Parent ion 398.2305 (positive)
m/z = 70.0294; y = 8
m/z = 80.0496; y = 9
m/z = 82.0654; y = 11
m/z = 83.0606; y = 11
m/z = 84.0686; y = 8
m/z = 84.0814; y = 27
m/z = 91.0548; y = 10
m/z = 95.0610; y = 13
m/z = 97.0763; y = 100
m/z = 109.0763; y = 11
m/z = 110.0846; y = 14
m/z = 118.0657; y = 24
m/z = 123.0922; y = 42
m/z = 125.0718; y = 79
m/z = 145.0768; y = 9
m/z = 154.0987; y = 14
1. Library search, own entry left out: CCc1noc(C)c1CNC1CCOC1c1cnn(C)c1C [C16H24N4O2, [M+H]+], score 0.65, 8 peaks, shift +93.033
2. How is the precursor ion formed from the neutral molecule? [M+H]+
3. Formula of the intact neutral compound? C20H27N7O2
4. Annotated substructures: amide; tertiary amine; benzene ring; piperazine; pyrrolidine
5. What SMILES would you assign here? Cc1ccc(-c2nnn(CC(=O)N3CCN(CC(=O)N4CCCC4)CC3)n2)cc1
6. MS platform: Bruker timsTOF Pro 2
7. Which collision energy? 60 eV
8. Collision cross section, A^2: 202.1
